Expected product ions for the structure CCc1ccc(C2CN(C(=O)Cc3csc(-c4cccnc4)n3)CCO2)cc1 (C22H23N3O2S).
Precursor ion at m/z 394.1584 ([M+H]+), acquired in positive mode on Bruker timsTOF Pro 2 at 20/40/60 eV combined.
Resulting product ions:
strong (>30%): 175.034 [C9H7N2S+] 192.139 [C12H18NO+] 203.029 [C10H7N2OS+] 246.070 [C12H12N3OS+] 376.149 [C22H22N3OS+] 394.159 [C22H24N3O2S+]
medium (5-30%): 147.106 [C10H13N+] 174.129 [C12H16N+]
Collision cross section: 188.4
